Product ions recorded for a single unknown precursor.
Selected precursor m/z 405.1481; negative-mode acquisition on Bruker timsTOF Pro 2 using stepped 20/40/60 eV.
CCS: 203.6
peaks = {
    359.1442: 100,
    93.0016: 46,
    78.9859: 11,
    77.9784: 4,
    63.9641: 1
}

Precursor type [M+HCOO]-; M(neutral) = 405.1481 - 44.9982 = 360.1499 Da.
Formula: C19H24N2O3S, -2.4 ppm, RDBE 9 (one of 88 candidates at 10 ppm).
Working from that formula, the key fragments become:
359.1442 C19H23N2O3S-, loss of formic acid from the adduct (CH2O2)
93.0016 C2H5O2S-, loss of C18H20N2O3
78.9859 CH3O2S-, loss of C19H22N2O3
77.9784 CH2O2S-, loss of C19H23N2O3
Fragment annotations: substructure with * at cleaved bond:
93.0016 *CS(C)(=O)=O
78.9859 *S(C)(=O)=O
77.9784 *S(C)(=O)=O
Verdict: N-(2-methanesulfonylethyl)-4-(naphthalen-1-yl)piperidine-1-carboxamide, formula C19H24N2O3S, SMILES C1CN(C(=O)NCCS(C)(=O)=O)CCC1c1cccc2ccccc12.
